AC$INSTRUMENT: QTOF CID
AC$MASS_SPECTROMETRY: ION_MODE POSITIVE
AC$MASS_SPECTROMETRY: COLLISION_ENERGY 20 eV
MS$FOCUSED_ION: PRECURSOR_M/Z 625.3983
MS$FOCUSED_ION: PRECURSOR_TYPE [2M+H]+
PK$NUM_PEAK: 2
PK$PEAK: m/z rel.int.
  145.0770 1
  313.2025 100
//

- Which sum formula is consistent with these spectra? C18H24N4O
- Propose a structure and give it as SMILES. CN(C(=O)NCc1ccc(-n2cccn2)cc1)C1CCCCC1
